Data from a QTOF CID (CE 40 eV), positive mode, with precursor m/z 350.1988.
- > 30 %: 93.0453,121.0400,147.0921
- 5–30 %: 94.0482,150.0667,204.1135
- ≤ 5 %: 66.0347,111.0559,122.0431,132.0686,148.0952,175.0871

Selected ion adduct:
[M+H]+
Precursor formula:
C20H24N5O+
Main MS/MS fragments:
147.0921 C9H11N2+; 121.0400 C6H5N2O+; 93.0453 C5H5N2+
Seeing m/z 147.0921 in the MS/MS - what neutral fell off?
C11H13N3O
Candidate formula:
C20H23N5O
Equivalents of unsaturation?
12
What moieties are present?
amide, benzene ring, piperidine, imidazole
SMILES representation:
c12ccccc1n(C1CCN(C(=O)c3cnc(C)cn3)CC1)c(CC)n2
